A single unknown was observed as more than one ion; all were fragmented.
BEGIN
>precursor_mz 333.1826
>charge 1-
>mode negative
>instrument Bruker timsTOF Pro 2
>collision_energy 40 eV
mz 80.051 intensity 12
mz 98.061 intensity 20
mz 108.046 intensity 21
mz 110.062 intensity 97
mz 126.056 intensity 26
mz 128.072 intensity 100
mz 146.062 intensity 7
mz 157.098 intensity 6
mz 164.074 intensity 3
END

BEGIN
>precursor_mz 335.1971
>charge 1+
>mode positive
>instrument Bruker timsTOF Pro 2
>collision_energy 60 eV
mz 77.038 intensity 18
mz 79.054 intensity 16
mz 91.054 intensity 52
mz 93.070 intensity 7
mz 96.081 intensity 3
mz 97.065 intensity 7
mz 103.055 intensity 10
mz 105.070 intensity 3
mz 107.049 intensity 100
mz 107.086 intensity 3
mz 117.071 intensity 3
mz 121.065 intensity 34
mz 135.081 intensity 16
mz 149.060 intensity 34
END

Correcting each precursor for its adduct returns 334.1899 from 333.1826 as [M-H]-, 334.1898 from 335.1971 as [M+H]+.
{"formula": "C18H26N2O4", "fragments": "from the [M+H]+ precursor, 149.060 C9H9O2+; 121.065 C8H9O+; 107.049 C7H7O+; 91.054 C7H7+; 77.038 C6H5+", "smiles": "CCOc1ccccc1CCC(=O)NCC1(C(N)=O)CCOCC1"}
